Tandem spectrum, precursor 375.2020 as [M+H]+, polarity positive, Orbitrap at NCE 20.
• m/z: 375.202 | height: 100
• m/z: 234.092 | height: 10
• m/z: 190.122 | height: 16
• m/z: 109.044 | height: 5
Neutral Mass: 374.1954
Candidate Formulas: C14H27ClN8O2 (+0.5 ppm), C19H26N4O4 (-1.8 ppm), C18H34Cl2F2O (-2.0 ppm), C11H28ClFN8O3 (-2.6 ppm), C13H32Cl2N6O2 (-4.4 ppm); 33 CHNOPSFCl formulas within 5 ppm
Formula: C19H26N4O4
Smiles: COc1ccccc1N1CCC(NC(=O)CN2C(=O)NC(C)(C)C2=O)CC1
